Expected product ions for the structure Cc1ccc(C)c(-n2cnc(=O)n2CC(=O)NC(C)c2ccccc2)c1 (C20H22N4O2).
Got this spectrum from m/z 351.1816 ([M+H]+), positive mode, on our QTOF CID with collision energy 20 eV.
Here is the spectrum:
mz_array: [351.182,247.120,230.093,202.098,190.099,105.071]
intensity_array: [35,999,182,176,90,355]
Collision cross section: 195.2
